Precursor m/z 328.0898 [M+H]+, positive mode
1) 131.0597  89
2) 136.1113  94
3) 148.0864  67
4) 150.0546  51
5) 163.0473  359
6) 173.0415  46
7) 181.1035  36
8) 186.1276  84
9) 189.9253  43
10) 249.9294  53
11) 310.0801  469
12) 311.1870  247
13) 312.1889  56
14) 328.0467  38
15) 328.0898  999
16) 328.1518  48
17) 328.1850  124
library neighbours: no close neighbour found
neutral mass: 327.0831
formula: C14H12F3N3O3
fragments: 310.0801 C14H11F3N3O2+; 163.0473 C6H6F3N2+; 150.0546 C8H8NO2+
instrument: Orbitrap ID-X
collision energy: NCE 20%
